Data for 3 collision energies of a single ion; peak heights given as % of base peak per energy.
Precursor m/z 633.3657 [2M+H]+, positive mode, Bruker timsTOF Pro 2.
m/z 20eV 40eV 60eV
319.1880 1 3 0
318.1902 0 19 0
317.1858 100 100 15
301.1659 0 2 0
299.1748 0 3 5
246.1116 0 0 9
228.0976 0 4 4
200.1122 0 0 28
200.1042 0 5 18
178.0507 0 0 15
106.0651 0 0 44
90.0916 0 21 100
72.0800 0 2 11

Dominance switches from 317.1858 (C18H25N2O3+) to 90.0916 (C4H12NO+) across the collision energy range.
Question: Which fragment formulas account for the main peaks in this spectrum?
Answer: 317.1858 C18H25N2O3+, 106.0651 C7H8N+, 90.0916 C4H12NO+
Question: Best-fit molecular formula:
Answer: C18H24N2O3
Question: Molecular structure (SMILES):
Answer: C1C=CCC1C(=O)Nc1ccc(CC(=O)NC(CC)CO)cc1
